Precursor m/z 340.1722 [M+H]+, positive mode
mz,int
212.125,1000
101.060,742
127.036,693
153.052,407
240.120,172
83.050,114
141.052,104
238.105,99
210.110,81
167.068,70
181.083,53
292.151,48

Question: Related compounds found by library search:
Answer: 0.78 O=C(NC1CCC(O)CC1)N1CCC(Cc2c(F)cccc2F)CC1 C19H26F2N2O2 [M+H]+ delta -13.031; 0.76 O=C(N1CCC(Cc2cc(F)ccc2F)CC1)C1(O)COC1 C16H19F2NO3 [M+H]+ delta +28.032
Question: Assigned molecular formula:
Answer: C18H23F2NO3
Question: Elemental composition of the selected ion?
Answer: C18H24F2NO3+
Question: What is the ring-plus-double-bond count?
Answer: 7
Question: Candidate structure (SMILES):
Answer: O=C(N1CCC(Cc2cc(F)ccc2F)CC1)C1(CO)CCCO1
Question: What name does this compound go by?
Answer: (2-{4-[(2,5-difluorophenyl)methyl]piperidine-1-carbonyl}oxolan-2-yl)methanol
Question: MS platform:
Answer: Bruker timsTOF Pro 2
Question: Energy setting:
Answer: 40 eV
Question: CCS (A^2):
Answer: 179.8
